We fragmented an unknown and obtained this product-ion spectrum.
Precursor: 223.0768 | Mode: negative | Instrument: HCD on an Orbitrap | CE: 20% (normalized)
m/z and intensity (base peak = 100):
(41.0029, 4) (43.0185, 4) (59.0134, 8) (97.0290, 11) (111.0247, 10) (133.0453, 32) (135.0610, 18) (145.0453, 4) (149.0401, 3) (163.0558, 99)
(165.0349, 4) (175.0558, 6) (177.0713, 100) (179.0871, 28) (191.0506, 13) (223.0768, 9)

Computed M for [M-H]-: 223.0768 + 1.0073 = 224.0841
5 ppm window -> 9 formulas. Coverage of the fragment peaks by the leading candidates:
C6H14FN4O2P +1.1 ppm, 56%
C15H12O2 +1.5 ppm, 8%
C5H10F2N6O2 +3.3 ppm, 57%
C12H13FO3 -3.6 ppm, 100%
C7H16N2O4S +4.5 ppm, 8%
Fragment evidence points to C12H13FO3; deviation -3.6 ppm, 6 rings plus double bonds.
Diagnostic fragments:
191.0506 C11H8FO2-, loss of CH4O
179.0871 C11H12FO-, loss of carbon dioxide (CO2)
177.0713 C11H10FO-, loss of formic acid (or H2O + CO) (CH2O2)
175.0558 C11H8FO-, loss of CH4O2
163.0558 C10H8FO-, loss of C2H4O2
135.0610 C9H8F-, loss of C3H4O3
133.0453 C9H6F-, loss of C3H6O3
97.0290 C5H5O2-, loss of C7H7FO
59.0134 C2H3O2-, loss of C10H9FO; acetate or sugar cross-ring ion
The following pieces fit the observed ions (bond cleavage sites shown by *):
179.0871 *C1(c2ccc(F)cc2)CCOCC1
177.0713 *C1(c2ccc(F)cc2)CCOCC1
Final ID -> O=C(O)C1(c2ccc(F)cc2)CCOCC1 | C12H13FO3
